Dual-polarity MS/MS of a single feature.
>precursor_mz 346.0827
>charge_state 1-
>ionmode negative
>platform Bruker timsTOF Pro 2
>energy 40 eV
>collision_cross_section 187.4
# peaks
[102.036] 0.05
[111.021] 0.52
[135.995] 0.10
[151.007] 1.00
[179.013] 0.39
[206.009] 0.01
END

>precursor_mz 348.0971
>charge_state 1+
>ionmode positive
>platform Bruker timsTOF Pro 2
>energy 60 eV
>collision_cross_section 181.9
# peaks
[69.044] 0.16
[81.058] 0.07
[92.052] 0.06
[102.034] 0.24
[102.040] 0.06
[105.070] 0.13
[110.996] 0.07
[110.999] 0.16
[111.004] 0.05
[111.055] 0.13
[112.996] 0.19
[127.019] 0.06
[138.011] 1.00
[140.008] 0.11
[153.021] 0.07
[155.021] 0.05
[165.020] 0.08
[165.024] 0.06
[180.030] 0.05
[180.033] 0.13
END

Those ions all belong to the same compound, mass 347.0900 from 346.0827 as [M-H]-; 347.0898 from 348.0971 as [M+H]+.
Q: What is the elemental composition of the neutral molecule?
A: C14H14ClN7O2
Q: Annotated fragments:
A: from the [M-H]- precursor, 179.013 C7H4ClN4-
Q: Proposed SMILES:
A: Cc1noc(C(C)NC(=O)Cn2nnc(-c3ccc(Cl)cc3)n2)n1
